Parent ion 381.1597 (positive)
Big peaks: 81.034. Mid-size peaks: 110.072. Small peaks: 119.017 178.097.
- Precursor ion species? [M+H]+
- State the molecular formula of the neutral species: C17H24N4O4S
- What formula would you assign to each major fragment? 119.017 C4H7O2S+, 110.072 C5H8N3+, 81.034 C5H5O+
- Rings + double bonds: 8
- Proposed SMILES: c1cocc1CN(CC)CC(=O)Nc1cc(C)nn1C1CCS(=O)(=O)C1
- What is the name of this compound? N-[1-(1,1-dioxo-1lambda6-thiolan-3-yl)-3-methyl-1H-pyrazol-5-yl]-2-{ethyl[(furan-3-yl)methyl]amino}acetamide
- Instrument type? Bruker timsTOF Pro 2
- Energy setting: 60 eV
- Collision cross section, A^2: 190.7
